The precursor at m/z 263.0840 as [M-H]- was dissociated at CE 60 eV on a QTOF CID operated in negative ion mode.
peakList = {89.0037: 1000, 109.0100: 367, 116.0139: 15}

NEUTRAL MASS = 264.0910
CANDIDATE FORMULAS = C13H13FN2O3 (+1.0 ppm), C9H17F4O2P (+4.0 ppm), C16H12N2O2 (+5.3 ppm), C7H15F3N2O5 (-7.7 ppm), C11H13ClN6 (+8.5 ppm); 26 CHNOPSFCl formulas within 10 ppm
FORMULA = C13H13FN2O3
SMILES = O=c1c2c(F)ccc(O)c2cnn1C1CCCOC1
